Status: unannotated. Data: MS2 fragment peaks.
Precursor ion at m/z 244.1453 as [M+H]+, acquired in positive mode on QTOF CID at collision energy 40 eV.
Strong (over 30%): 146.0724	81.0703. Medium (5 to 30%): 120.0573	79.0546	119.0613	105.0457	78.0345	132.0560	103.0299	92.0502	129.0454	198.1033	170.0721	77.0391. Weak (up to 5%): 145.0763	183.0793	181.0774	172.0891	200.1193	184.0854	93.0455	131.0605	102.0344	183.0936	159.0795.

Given [M+H]+, one obtains M = 244.1453 - 1.0073 = 243.1380 Da.
Entry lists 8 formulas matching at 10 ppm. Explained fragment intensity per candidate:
C11H18FN3O2 -1.2 ppm, 42%
C12H22NO2P -3.3 ppm, 68%
C14H17N3O +3.5 ppm, 98%
C13H22ClNO -4.0 ppm, 28%
C7H14FN9 +9.9 ppm, 93%
Fragment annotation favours C14H17N3O, with a +3.5 ppm error and RDBE of 8.
Here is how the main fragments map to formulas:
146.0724 C8H8N3+, loss of C6H10O
120.0573 C6H6N3+, loss of C8H12O
119.0613 C7H7N2+, loss of C7H11NO
81.0703 C6H9+, loss of C8H9N3O
79.0546 C6H7+, loss of C8H11N3O
Best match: N#Cc1cccnc1N1CCOC2(CCCC2)C1 [C14H17N3O]
